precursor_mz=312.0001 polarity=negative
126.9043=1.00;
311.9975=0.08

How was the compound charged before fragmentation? [M-H]-. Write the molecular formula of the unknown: C11H12IN3. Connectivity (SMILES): CC(C)Nc1ncnc2ccc(I)cc12. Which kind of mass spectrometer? Orbitrap ID-X, MSn scans merged into one pseudo-MS2. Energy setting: stepped or merged NCE 20/30/40/60.
